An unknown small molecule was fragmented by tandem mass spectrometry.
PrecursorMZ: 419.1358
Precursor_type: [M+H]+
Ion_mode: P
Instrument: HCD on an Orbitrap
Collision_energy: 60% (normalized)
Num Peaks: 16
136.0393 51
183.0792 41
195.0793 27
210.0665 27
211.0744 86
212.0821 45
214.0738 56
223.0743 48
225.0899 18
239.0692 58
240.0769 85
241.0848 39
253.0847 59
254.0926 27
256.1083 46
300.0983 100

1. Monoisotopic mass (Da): 418.1277
2. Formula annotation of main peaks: 256.1083 C14H14N3O2+, 254.0926 C14H12N3O2+, 240.0769 C13H10N3O2+, 212.0821 C12H10N3O+, 210.0665 C12H8N3O+, 136.0393 C7H6NO2+
3. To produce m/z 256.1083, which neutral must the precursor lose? C8H5NO3
4. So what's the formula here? C22H18N4O5
5. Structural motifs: amide; methoxy; benzene ring; pyrazole; pyrimidine
6. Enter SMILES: COc1ccc(-c2ccnc3cc(C(=O)Nc4ccc5c(c4)OCO5)nn23)cc1OC
7. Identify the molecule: N-(2H-1,3-BENZODIOXOL-5-YL)-7-(3,4-DIMETHOXYPHENYL)PYRAZOLO[1,5-A]PYRIMIDINE-2-CARBOXAMIDE
